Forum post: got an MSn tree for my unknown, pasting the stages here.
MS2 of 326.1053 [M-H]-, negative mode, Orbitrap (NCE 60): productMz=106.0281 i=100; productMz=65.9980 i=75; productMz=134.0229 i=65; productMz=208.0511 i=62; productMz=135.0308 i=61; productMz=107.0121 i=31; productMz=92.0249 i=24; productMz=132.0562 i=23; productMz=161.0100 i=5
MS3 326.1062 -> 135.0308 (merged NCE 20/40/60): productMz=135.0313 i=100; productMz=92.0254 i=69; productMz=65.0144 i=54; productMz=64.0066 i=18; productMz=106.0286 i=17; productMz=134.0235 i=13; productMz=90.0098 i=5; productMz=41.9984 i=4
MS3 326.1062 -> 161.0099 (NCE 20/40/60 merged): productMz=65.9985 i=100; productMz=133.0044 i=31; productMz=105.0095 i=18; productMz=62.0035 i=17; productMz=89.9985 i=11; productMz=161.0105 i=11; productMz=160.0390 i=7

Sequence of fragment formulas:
C16H13FN5O2- -(C11H10FNO)-> C5H3N4O-
C16H13FN5O2- -(C10H12FN)-> C6HN4O2-
Q: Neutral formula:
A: C16H14FN5O2
Q: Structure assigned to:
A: N-cyclopropyl-N-[(2-fluorophenyl)methyl]-7-oxo-1H,6H,7H-pyrazolo[4,3-d]pyrimidine-3-carboxamide
Q: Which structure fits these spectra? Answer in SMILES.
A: n1c[nH]c(=O)c2n[nH]c(C(=O)N(Cc3ccccc3F)C3CC3)c12
